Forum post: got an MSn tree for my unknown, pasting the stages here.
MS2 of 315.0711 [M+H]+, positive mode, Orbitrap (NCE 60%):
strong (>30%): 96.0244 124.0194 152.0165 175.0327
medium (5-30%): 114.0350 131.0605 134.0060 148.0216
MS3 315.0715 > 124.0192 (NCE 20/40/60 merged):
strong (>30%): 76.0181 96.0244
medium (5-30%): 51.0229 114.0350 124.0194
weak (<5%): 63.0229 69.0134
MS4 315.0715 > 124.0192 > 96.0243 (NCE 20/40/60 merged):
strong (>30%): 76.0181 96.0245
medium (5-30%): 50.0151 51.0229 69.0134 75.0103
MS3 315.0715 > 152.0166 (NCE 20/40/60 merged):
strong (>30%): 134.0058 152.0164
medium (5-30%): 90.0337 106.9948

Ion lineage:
C15H12FN4OS+ -(C9H9N3S)-> C6H3FNO+ -(CO)-> C5H3FN+
Formula: C15H11FN4OS
Smiles: c1cnc(-c2ccsc2)c(CNC(=O)c2cncc(F)c2)n1
